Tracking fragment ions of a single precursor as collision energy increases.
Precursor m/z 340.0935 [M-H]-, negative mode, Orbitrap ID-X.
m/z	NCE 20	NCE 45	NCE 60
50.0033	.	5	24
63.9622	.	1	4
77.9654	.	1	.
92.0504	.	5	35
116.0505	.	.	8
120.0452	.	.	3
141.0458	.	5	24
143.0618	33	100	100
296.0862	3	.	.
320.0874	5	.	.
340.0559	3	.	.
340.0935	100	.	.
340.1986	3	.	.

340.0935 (C15H16F2N3O2S-) dominates at low energy and 143.0618 (C9H7N2-) at high energy.
1. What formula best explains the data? C15H17F2N3O2S
2. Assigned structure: c1nn(-c2ccccc2)cc1S(=O)(=O)NC1CCC(F)(F)CC1
